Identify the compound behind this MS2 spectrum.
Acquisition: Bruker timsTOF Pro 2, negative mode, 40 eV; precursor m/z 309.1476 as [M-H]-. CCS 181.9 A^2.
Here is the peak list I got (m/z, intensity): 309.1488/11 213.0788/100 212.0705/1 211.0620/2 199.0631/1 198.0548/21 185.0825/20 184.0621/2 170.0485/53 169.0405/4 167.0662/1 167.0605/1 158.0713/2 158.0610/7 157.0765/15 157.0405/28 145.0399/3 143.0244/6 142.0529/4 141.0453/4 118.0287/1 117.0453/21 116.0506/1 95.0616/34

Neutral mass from [M-H]-: 309.1476 + 1.0073 = 310.1549 Da.
33 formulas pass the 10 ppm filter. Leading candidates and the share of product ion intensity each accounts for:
C8H20ClFN10 +1.2 ppm, 85%
C13H19FN6O2 -1.5 ppm, 90%
C16H18N6O +2.2 ppm, 100%
C14H23N4O2P -3.2 ppm, 90%
C15H23ClN4O -3.7 ppm, 73%
Best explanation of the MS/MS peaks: C16H18N6O (+2.2 ppm, RDBE 11).
So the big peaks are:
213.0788 C11H9N4O-, loss of C5H8N2
198.0548 C10H6N4O-, loss of C6H11N2
185.0825 C10H9N4-, loss of C6H8N2O
157.0765 C10H9N2-, loss of C6H8N4O
142.0529 C9H6N2-, loss of C7H11N4O
141.0453 C9H5N2-, loss of C7H12N4O
95.0616 C5H7N2-, loss of C11H10N4O
Final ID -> Cc1cc(C(=O)Nc2cccc(-c3nnc(C)n3C)c2)n(C)n1 | C16H18N6O
